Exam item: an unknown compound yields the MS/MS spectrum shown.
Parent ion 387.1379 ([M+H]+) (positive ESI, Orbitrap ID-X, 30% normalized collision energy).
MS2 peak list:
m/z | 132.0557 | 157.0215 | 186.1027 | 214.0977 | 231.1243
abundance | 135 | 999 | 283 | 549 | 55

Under [M+H]+, neutral M equals 387.1379 - 1.0073 = 386.1306 Da.
Elemental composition C20H20ClFN4O (-0.9 ppm, RDBE 12), picked from 69 formulas within 5 ppm.
Identify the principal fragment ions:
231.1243 C12H15N4O+, loss of C8H6ClF
214.0977 C12H12N3O+, loss of C8H9ClFN
186.1027 C11H12N3+, loss of C9H9ClFNO
157.0215 C8H7ClF+, loss of C12H14N4O
132.0557 C7H6N3+, loss of C13H15ClFNO
Substructures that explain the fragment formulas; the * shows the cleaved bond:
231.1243 *NC(=O)C1CCN(c2ccc(C#N)cn2)CC1
214.0977 *C(=O)C1CCN(c2ccc(C#N)cn2)CC1
186.1027 *C1CCN(c2ccc(C#N)cn2)CC1
157.0215 *C(C)c1ccc(Cl)c(F)c1
The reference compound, CC(NC(=O)C1CCN(c2ccc(C#N)cn2)CC1)c1ccc(Cl)c(F)c1, has the formula C20H20ClFN4O.
